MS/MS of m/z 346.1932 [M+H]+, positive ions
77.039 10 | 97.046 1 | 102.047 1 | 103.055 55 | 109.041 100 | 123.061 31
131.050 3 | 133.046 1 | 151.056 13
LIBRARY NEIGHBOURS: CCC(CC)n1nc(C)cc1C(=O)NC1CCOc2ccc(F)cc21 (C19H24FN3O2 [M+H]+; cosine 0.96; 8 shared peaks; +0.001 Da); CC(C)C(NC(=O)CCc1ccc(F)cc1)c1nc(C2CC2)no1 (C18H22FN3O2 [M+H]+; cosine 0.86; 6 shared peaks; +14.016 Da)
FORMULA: C19H24FN3O2
FRAGMENTS: 151.056 C9H8FO+; 123.061 C8H8F+
SMILES: C(C)C(CC)n1nc(C)cc1C(=O)NC1CCOc2c(F)cccc21
INSTRUMENT: Bruker timsTOF Pro 2
COLLISION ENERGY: 60 eV
CCS: 188.9
